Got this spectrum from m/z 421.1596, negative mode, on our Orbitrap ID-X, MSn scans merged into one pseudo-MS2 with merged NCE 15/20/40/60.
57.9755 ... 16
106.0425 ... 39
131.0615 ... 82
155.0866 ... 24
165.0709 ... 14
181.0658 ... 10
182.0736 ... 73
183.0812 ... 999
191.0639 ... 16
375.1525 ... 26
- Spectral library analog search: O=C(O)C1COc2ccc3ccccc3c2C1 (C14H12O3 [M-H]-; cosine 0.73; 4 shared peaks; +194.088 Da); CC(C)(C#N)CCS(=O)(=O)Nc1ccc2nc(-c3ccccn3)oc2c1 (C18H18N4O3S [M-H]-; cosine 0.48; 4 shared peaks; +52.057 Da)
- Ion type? [M+HCOO]-
- Monoisotopic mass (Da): 376.1609
- Which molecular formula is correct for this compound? C23H24N2OS
- Calculate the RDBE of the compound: 13
- Structural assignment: Cc1ccccc1NC(S)=NCCOc1ccccc1Cc1ccccc1
